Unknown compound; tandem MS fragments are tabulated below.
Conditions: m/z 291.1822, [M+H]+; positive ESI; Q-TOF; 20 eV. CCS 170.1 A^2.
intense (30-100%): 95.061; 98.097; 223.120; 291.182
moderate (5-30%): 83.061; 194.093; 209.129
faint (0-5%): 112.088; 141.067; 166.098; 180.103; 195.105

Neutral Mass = 290.1743
Precursor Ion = C15H23N4O2+
Fragments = 223.120 C10H15N4O2+; 209.129 C11H17N2O2+; 194.093 C9H12N3O2+; 166.098 C8H12N3O+; 141.067 C6H9N2O2+; 98.097 C6H12N+; 95.061 C5H7N2+; 83.061 C4H7N2+
Formula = C15H22N4O2
Rdbe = 7
Groups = amide; lactam; pyrazole
Smiles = Cn1nccc1CNC(=O)C1CC(=O)N(C2CCCC2)C1
